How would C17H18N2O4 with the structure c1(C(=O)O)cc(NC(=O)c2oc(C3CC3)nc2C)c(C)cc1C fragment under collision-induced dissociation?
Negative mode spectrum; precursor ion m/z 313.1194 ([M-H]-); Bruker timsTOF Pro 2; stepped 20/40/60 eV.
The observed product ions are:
+++ (> 30 %): 122.0607 [C7H8NO-], 269.1286 [C16H17N2O2-], 313.1189 [C17H17N2O4-]
++ (5–30 %): 81.0340, 146.0613 [C9H8NO-], 190.0500 [C10H8NO3-]
+ (≤ 5 %): 94.0654 [C6H8N-], 107.0366
